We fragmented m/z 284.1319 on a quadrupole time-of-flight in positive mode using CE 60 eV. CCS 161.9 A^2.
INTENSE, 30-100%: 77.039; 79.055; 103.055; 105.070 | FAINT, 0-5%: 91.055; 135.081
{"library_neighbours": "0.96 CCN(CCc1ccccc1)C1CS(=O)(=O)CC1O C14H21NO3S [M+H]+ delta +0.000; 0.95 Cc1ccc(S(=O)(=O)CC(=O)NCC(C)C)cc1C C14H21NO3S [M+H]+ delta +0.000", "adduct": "[M+H]+", "formula": "C14H21NO3S", "smiles": "COc1ccc(C)cc1CN(C)C1CCS(=O)(=O)C1"}
